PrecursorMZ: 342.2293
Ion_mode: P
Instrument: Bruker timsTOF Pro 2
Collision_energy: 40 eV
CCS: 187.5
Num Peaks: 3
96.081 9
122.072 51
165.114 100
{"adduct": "[M+H]+", "formula": "C19H27N5O", "precursor_ion": "C19H28N5O+", "fragments": "165.114 C8H13N4+; 122.072 C6H8N3+; 96.081 C6H10N+", "smiles": "CC(C)N(Cc1ccccc1)C(=O)CN1CCC(c2nnc[nH]2)CC1"}
